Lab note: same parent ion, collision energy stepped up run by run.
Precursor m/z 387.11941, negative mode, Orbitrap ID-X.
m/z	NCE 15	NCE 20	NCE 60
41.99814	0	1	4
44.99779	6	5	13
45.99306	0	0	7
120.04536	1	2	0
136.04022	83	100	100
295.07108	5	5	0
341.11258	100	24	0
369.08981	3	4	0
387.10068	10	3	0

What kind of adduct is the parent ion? [M+HCOO]-
Proposed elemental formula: C18H18N2O5
Class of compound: Amino acids, peptides, and analogues
Compound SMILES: CCOC(=O)C(Cc1ccc([N+](=O)[O-])cc1)NC(=O)c1ccccc1
